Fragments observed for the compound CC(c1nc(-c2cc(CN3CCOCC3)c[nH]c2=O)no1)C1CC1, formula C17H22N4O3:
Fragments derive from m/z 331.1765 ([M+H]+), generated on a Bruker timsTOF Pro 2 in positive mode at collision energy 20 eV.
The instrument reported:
strong (>30%): 244.1087 [C13H14N3O2+]
medium (5-30%): 88.0763 [C4H10NO+] 246.1231 [C13H16N3O2+] 331.1773 [C17H23N4O3+]
weak (<5%): 173.0716 [C10H9N2O+] 216.1137 [C12H14N3O+]
CCS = 190.6
